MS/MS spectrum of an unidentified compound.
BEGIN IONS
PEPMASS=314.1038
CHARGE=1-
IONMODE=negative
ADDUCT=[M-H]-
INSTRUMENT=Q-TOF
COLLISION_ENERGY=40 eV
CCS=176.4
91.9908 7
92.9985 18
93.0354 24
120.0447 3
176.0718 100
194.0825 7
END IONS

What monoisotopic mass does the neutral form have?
315.1107
Formula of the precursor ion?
C17H16NO5-
Product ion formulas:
194.0825 C10H12NO3-; 176.0718 C10H10NO2-; 120.0447 C7H6NO-; 93.0354 C6H5O-; 92.9985 C5HO2-; 91.9908 C5O2-
Q: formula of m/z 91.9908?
C5O2-
Precursor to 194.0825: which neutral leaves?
C7H4O2
Molecular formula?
C17H17NO5
Rings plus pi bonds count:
10
Detected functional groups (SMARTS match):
carboxylic acid, amide, benzene ring, piperidine, furan
What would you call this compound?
1-(5-phenoxyfuran-2-carbonyl)piperidine-2-carboxylic acid
Proposed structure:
c1(Oc2ccccc2)ccc(C(=O)N2CCCCC2C(=O)O)o1
